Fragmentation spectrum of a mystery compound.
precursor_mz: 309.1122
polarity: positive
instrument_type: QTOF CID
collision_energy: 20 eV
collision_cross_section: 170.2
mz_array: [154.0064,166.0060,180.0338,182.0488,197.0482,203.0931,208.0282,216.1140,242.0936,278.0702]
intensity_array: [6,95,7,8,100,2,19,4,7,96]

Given [M+H]+, one obtains M = 309.1122 - 1.0073 = 308.1049 Da.
Of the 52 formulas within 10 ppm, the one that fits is C14H17ClN4O2 (+3.0 ppm, RDBE 8).
Assigned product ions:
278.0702 C13H13ClN3O2+, loss of methylamine (CH5N)
208.0282 C9H7ClN3O+, loss of C5H11NO
197.0482 C9H10ClN2O+, loss of C5H8N2O
182.0488 C8H9ClN3+, loss of C6H9NO2
166.0060 C8H5ClNO+, loss of C6H13N3O
Fragment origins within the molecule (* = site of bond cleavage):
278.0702 *C(=O)c1ccc(Cl)cc1NCc1noc(C(C)C)n1
208.0282 *c1nc(CNc2cc(Cl)ccc2*)no1
197.0482 *CNc1cc(Cl)ccc1C(=O)NC
166.0060 *c1cc(Cl)ccc1C(=O)NC
Output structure n1c(CNc2cc(Cl)ccc2C(=O)NC)noc1C(C)C, formula C14H17ClN4O2.
